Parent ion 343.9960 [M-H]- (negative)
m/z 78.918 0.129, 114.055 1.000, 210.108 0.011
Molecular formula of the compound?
C13H16BrNO3S
Key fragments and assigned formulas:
114.055 C5H8NO2-, 78.918 Br-
What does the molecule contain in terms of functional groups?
carboxylic acid, amide, pyrrolidine, thiophene, aryl bromide
Give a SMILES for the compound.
O=C(O)C1CCCN1C(=O)CCCc1ccc(Br)s1
Instrument:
Bruker timsTOF Pro 2
Which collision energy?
40 eV
CCS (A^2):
171.7
